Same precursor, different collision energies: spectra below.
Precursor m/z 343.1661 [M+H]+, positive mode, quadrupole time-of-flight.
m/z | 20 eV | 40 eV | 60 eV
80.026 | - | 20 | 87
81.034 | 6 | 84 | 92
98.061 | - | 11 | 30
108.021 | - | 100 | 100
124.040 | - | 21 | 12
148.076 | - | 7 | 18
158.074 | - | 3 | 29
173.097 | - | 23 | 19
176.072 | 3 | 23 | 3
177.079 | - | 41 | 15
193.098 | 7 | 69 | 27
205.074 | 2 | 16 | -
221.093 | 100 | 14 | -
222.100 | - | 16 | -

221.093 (C11H13N2O3+) is most intense at low collision energy but is overtaken by 108.021 (C6H4O2+) at high collision energy.
FRAGMENTS	222.100 C11H14N2O3+, 221.093 C11H13N2O3+, 193.098 C10H13N2O2+, 177.079 C10H11NO2+, 176.072 C10H10NO2+, 173.097 C12H13O+, 158.074 C11H10O+, 148.076 C9H10NO+
FORMULA	C19H22N2O4
SMILES	Cc1ccc(OCc2ccc(C(=O)N3CCC(C(N)=O)C3)o2)c(C)c1
